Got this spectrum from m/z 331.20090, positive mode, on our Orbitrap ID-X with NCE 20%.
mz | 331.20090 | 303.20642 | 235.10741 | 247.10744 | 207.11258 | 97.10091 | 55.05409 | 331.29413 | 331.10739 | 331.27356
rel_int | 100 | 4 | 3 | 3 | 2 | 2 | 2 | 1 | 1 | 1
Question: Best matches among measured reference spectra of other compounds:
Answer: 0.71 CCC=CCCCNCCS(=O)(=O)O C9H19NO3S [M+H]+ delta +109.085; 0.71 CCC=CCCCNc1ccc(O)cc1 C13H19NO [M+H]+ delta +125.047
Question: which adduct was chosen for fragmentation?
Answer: [M+H]+
Question: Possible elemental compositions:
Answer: C9H24F2N8O3 (-1.0 ppm), C19H26N2O3 (-2.2 ppm), C19H29ClF2 (+3.1 ppm), C12H26N8OS (-4.3 ppm); 14 CHNOPSFCl formulas within 5 ppm
Question: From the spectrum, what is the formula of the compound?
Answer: C19H26N2O3
Question: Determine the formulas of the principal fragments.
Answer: 303.20642 C18H27N2O2+, 235.10741 C12H15N2O3+
Question: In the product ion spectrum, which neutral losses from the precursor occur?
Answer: CO (carbon monoxide) to 303.20642
Question: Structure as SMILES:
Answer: CCOc1ccc(N2C(=O)CC(N3CCCCC3CC)C2=O)cc1
